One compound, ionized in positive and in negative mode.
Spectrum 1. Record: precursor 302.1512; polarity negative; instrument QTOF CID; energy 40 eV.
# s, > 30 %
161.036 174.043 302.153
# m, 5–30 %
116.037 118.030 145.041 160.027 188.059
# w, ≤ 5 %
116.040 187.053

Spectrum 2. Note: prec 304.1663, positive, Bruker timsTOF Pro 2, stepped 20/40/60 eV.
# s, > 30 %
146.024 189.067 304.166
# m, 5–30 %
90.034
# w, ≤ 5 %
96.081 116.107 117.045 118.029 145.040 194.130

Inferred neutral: 303.1585 from 302.1512 as [M-H]-; 303.1590 from 304.1663 as [M+H]+
Question: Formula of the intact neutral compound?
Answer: C16H21N3O3
Question: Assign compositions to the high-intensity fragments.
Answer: from the [M+H]+ precursor, 189.067 C10H9N2O2+, 145.040 C8H5N2O+
Question: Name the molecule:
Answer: 3-(2-hydroxyethyl)-2-{[(oxan-2-yl)methyl]amino}-3,4-dihydroquinazolin-4-one
Question: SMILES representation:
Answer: O=c1c2ccccc2nc(NCC2CCCCO2)n1CCO
